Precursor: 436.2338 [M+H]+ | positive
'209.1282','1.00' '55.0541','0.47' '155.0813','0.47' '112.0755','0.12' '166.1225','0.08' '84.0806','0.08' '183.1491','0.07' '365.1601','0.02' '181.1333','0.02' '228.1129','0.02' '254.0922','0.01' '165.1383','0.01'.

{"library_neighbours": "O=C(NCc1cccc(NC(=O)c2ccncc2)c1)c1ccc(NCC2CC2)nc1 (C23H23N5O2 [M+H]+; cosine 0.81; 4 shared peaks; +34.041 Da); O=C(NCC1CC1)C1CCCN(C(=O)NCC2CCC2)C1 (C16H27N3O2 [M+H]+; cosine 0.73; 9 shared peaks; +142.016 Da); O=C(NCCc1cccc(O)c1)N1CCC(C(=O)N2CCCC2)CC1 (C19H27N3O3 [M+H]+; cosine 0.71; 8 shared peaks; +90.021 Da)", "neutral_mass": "435.2270", "formula": "C24H29N5O3", "diagnostic_ions": "84.0806 = tetrahydropyridinium (piperidine type)", "rdbe": "13", "groups": "amide, urea, benzene ring, piperidine", "smiles": "O=C(Nc1ccccc1)Nc1ccc(NC(=O)N2CCCC(C(=O)NCC3CC3)C2)cc1", "name": "N3-(CYCLOPROPYLMETHYL)-N1-{4-[(PHENYLCARBAMOYL)AMINO]PHENYL}PIPERIDINE-1,3-DICARBOXAMIDE", "instrument": "Orbitrap ID-X", "collision_energy": "NCE 30"}
